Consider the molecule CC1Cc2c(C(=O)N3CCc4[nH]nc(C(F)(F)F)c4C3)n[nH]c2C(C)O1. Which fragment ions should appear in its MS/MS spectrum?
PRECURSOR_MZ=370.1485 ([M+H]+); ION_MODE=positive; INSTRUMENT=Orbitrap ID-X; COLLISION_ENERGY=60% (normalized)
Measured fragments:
#m/e | abundance [%] | Ion
135.055 | 100 | C7H7N2O+
197.092 | 85 | 
153.066 | 80 | C7H9N2O2+
67.018 | 40 | C4H3O+
95.049 | 7 | 
155.042 | 6 | C7H5F2N2+
179.082 | 5 | C9H11N2O2+
80.049 | 4 | 
175.048 | 3 | C7H6F3N2+
105.045 | 2 | C6H5N2+
106.052 | 2 | 
